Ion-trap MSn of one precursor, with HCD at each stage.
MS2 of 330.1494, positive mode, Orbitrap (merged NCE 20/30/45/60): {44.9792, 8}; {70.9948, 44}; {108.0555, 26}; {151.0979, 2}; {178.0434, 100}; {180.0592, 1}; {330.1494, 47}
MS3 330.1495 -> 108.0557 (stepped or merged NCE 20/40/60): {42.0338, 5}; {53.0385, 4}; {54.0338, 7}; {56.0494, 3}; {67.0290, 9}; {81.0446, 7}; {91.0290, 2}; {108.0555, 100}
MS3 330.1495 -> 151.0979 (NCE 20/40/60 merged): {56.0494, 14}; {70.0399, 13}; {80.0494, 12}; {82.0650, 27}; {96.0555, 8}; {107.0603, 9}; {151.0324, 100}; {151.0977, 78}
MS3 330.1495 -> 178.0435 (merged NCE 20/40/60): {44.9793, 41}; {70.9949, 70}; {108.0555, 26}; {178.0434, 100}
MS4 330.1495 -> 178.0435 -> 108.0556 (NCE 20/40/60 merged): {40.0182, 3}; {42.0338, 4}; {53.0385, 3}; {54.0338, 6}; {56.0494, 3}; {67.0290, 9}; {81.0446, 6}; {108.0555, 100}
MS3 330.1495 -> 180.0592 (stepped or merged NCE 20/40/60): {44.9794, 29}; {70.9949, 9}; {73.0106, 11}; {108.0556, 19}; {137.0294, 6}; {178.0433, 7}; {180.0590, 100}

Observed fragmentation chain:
C15H20N7S+ -(C10H14N4S)-> C5H6N3+
C15H20N7S+ -(C8H9N3S)-> C7H11N4+
C15H20N7S+ -(C7H12N4)-> C8H8N3S+ -(C3H2S)-> C5H6N3+
C15H20N7S+ -(C7H10N4)-> C8H10N3S+
ADDUCT	[M+H]+
FORMULA	C15H19N7S
SMILES	C1CC(c2ncn[nH]2)CCN1Cc1csc(-c2ccn(C)n2)n1
